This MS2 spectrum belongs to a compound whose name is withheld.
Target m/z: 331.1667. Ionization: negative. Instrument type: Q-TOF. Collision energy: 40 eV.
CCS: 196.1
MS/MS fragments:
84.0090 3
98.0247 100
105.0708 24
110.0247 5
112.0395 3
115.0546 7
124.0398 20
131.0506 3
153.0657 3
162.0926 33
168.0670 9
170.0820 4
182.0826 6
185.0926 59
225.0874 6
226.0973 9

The [M-H]- assignment implies a neutral mass of 331.1667 + 1.0073 = 332.1740 Da.
Elemental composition C18H24N2O4 (+1.1 ppm, RDBE 8), picked from 36 formulas within 10 ppm.
The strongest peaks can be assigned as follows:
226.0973 C10H14N2O4-, loss of C8H9
185.0926 C8H13N2O3-, loss of C10H10O
168.0670 C8H10NO3-, loss of C10H13NO
162.0926 C10H12NO-, loss of C8H11NO3
124.0398 C6H6NO2-, loss of C12H17NO2
105.0708 C8H9-, loss of C10H14N2O4
98.0247 C4H4NO2-, loss of C14H19NO2
Assigned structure COCCN1CC(C(=O)NCC2(O)Cc3ccccc3C2)CC1=O; molecular formula C18H24N2O4.
